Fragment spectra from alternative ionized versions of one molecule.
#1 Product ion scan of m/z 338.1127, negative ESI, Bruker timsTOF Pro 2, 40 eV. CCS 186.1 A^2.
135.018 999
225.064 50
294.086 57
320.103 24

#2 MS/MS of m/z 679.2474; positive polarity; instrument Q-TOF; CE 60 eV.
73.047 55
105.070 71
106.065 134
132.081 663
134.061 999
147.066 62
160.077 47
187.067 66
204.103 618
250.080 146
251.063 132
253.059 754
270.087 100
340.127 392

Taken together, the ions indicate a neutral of 339.1200 from 338.1127 as [M-H]-, 339.1201 from 679.2474 as [2M+H]+.
Neutral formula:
C16H16F3N3O2
Give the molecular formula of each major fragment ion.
from the [2M+H]+ precursor, 340.127 C16H17F3N3O2+, 253.059 C12H8F3N2O+, 134.061 C8H8NO+, 132.081 C9H10N+, 106.065 C7H8N+
Please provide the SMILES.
O=C(NC1CC(O)C1)c1ccc(Cn2ccc(C(F)(F)F)n2)cc1
